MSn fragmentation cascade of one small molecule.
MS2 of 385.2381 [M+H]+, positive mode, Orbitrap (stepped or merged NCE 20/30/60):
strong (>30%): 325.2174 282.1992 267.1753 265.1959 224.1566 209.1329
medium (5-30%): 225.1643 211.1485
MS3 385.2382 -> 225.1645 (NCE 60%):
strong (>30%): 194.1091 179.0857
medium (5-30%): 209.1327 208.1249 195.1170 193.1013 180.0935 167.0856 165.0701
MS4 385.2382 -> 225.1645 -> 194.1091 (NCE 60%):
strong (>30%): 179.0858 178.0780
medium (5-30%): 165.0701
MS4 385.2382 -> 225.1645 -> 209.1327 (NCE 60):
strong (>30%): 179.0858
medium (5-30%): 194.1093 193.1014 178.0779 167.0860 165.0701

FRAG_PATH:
C24H33O4+ -(C7H12O4)-> C17H21+ -(C2H7)-> C15H14+
C24H33O4+ -(C7H12O4)-> C17H21+ -(CH4)-> C16H17+
- Based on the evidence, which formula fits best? C24H32O4
- Molecular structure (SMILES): CC(=O)OC1(C(C)=O)CCC2C3C=C(C)C4=CC(=O)CCC4(C)C3CCC21C
- Common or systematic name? Megestrol acetate
